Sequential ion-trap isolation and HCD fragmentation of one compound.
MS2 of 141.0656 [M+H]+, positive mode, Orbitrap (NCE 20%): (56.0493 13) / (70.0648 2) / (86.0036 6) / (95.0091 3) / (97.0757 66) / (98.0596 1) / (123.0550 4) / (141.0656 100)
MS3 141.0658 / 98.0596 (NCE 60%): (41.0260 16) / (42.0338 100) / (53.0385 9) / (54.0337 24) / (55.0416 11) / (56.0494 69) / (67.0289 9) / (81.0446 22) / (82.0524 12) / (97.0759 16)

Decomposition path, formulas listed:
C6H9N2O2+, minus CHNO gives C5H8NO+
Empirical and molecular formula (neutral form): C6H8N2O2
Name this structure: 1,5-Dimethyl-1H-pyrazole-4-carboxylic acid
Structure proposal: Cc1c(C(=O)O)cnn1C
